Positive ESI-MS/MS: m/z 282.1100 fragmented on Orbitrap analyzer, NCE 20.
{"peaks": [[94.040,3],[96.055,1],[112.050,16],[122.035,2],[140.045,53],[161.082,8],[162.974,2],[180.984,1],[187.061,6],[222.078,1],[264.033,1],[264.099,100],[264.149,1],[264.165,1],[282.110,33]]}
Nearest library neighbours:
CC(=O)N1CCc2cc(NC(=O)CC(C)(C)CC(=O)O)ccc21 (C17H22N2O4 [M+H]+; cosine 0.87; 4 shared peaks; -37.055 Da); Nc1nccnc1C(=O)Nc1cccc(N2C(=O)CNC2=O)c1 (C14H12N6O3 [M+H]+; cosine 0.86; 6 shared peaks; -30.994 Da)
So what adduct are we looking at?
[M+H]+
Candidate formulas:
C15H14F3NO (-0.1 ppm), C13H11N7O (+0.8 ppm), C10H12FN7O2 (-3.3 ppm); 14 CHNOPSFCl formulas within 5 ppm
So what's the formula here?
C13H11N7O
Main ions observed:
264.099 C13H10N7+; 187.061 C9H7N4O+; 161.082 C8H9N4+
Neutral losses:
H2O (water) to 264.099
Key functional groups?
amide, benzene ring
Inferred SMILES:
Nc1nccnc1C(=O)Nc1ccccc1-c1ncn[nH]1
